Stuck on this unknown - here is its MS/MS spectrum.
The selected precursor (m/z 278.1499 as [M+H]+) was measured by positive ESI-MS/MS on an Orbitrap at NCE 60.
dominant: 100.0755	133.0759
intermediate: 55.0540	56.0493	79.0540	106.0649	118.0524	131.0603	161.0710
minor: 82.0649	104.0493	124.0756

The [M+H]+ assignment implies a neutral mass of 278.1499 - 1.0073 = 277.1426 Da.
Only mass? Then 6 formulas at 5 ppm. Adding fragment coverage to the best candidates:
C14H19N3O3 -0.1 ppm, 100%
C12H21F2N3S +0.7 ppm, 23%
C9H20ClN7O +3.0 ppm, 31%
C8H20N7O2P +3.7 ppm, 44%
C11H20FN3O4 -4.2 ppm, 31%
Fragment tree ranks C14H19N3O3 first (-0.1 ppm, RDBE 7).
Candidate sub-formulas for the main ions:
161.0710 C9H9N2O+, loss of C5H11NO2
133.0759 C8H9N2+, loss of C6H11NO3
131.0603 C8H7N2+, loss of C6H13NO3
106.0649 C7H8N+, loss of C7H12N2O3
100.0755 C5H10NO+, loss of C9H10N2O2
Product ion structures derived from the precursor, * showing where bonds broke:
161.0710 *C(=O)C1CCc2ncncc2C1
133.0759 *C1CCc2ncncc2C1
131.0603 *C1CCc2ncncc2C1
All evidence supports C14H19N3O3 with the connectivity O=C(O)CCCCNC(=O)C1CCc2ncncc2C1.
